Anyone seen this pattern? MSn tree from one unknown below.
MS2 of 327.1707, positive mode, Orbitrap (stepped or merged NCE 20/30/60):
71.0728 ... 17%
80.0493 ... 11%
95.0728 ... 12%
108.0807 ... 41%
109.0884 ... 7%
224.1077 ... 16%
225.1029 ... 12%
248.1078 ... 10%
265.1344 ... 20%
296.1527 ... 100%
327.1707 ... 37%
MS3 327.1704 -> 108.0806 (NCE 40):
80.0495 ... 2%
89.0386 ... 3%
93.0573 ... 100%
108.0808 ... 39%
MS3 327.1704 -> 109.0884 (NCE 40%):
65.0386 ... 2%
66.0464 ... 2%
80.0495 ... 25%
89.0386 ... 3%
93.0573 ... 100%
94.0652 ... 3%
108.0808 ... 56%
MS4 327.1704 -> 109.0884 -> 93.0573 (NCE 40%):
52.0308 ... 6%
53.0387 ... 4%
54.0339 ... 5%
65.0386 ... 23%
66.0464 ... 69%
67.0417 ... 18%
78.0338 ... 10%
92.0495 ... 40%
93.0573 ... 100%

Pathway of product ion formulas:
C19H23N2O3+ -(C12H13NO3)-> C7H10N+
C19H23N2O3+ -(C12H12NO3)-> C7H11N+ -(CH4)-> C6H7N+
Adduct	[M+H]+
Formula	C19H22N2O3
Smiles	N1=C(CC)C2CC3OCC2C1CC31C(=O)N(OC)c2ccccc21
Name	Humantenmine
Reported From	Gelsemium elegans, Gelsemium sempervirens
